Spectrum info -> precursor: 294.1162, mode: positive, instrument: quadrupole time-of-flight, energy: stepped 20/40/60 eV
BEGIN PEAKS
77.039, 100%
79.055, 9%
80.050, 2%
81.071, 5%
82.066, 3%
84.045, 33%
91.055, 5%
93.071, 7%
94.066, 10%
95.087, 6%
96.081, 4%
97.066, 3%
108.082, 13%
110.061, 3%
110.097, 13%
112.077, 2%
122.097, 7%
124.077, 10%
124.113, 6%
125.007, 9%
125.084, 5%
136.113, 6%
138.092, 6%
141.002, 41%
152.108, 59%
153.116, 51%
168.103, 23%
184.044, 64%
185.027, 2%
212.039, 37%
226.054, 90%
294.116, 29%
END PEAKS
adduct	[M+H-H2O]+
candidate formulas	C15H21NO4S (+1.2 ppm), C15H18FNO5 (+8.3 ppm), C12H25NO4S2 (-9.7 ppm); 36 CHNOPSFCl formulas within 10 ppm
formula	C15H21NO4S
diagnostic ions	77.039 = phenyl
smiles	C1(C2COCCN2S(=O)(=O)c2ccccc2)CCCC1O
